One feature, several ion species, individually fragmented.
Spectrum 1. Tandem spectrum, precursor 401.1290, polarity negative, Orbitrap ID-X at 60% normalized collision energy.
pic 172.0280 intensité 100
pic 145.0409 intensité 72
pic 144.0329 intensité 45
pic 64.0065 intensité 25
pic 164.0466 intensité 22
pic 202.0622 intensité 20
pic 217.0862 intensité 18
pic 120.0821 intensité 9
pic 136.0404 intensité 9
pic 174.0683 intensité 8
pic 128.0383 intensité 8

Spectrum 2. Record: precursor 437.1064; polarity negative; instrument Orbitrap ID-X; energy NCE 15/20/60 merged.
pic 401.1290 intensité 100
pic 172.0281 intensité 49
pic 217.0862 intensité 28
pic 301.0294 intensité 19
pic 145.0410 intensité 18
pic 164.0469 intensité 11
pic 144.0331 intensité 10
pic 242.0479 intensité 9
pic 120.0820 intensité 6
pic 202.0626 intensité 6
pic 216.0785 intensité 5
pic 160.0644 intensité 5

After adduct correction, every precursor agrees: 402.1363 from 401.1290 as [M-H]-, 402.1370 from 437.1064 as [M+Cl]-.
1. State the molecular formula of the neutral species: C19H22N4O4S
2. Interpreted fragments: from the [M-H]- precursor, 202.0622 C10H8N3O2-; 172.0280 C9H4N2O2-; 145.0409 C8H5N2O-; 120.0821 C8H10N-; 64.0065 C3N2-
3. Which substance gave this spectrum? 5-{4-[ETHYL(PHENYL)SULFAMOYL]-5-METHYLFURAN-2-YL}-N,N-DIMETHYL-1H-PYRAZOLE-4-CARBOXAMIDE
4. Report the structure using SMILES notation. CCN(c1ccccc1)S(=O)(=O)c1cc(-c2[nH]ncc2C(=O)N(C)C)oc1C
